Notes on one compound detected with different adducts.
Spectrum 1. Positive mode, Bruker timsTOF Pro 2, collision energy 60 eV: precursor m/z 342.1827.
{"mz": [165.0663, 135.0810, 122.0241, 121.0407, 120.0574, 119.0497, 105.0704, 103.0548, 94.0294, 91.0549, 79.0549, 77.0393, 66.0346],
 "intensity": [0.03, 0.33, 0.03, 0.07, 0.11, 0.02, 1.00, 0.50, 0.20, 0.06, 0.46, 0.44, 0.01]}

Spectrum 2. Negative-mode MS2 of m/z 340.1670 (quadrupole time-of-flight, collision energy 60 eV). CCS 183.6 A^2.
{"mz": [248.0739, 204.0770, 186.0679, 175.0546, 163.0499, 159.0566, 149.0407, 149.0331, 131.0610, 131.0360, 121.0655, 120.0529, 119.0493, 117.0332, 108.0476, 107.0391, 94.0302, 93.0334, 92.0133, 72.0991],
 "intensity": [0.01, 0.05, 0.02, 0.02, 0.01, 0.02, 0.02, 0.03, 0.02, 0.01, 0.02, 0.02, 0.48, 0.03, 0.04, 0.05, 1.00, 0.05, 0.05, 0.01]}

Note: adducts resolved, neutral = 341.1754 from 342.1827 as [M+H]+; 341.1743 from 340.1670 as [M-H]-.
formula	C19H23N3O3
fragments	from the [M+H]+ precursor, 135.0810 C9H11O+; 105.0704 C8H9+; 103.0548 C8H7+; 79.0549 C6H7+; 77.0393 C6H5+
smiles	COc1ccccc1C(C)N1CCN(C(=O)c2cccc(=O)[nH]2)CC1
